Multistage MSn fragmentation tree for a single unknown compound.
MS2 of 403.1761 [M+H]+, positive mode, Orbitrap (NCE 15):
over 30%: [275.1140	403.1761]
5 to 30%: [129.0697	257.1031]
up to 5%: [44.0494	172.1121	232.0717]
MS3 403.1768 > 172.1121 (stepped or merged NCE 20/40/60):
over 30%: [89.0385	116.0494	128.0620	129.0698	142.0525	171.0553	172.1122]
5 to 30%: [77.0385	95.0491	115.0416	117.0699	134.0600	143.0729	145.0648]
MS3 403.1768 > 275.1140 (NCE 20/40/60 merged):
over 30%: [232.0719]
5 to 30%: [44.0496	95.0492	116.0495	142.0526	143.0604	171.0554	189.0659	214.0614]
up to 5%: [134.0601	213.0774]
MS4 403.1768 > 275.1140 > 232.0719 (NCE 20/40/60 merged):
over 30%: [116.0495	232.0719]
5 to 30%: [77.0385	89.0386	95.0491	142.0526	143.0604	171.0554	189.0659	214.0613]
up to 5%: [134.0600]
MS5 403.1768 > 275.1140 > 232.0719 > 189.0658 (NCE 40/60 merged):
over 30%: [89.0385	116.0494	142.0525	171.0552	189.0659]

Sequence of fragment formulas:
C23H23N4O3+ -(C11H9N3O3)-> C12H14N+
C23H23N4O3+ -(C10H8)-> C13H15N4O3+ -(C2H5N)-> C11H10N3O3+ -(CHNO)-> C10H9N2O2+
- Formula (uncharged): C23H22N4O3
- Canonical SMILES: NC(=O)c1cc(C(=O)N2CCOC3(CCc4ccccc43)C2)nn1-c1ccccc1
